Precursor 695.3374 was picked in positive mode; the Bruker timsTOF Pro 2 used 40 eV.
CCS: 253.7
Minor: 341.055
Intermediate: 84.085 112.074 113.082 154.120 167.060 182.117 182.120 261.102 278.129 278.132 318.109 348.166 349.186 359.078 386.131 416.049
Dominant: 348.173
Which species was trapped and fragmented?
[2M+H]+
Elemental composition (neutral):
C18H22FN3O3
Fragment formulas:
167.060 C11H7N2+, 112.074 C6H10NO+
Functional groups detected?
amide, benzene ring, piperidine, aryl fluoride
Elucidated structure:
CCCC(=O)N1CCCC(c2nc(COc3cccc(F)c3)no2)C1
